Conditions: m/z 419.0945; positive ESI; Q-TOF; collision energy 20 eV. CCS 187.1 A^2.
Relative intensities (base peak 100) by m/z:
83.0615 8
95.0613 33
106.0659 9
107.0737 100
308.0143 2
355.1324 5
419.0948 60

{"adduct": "[M+H]+", "formula": "C19H19ClN4O3S", "smiles": "Cc1n[nH]cc1CNC(=O)c1cc(S(=O)(=O)N(C)c2ccccc2)ccc1Cl", "name": "2-chloro-5-[methyl(phenyl)sulfamoyl]-N-[(3-methyl-1H-pyrazol-4-yl)methyl]benzamide"}
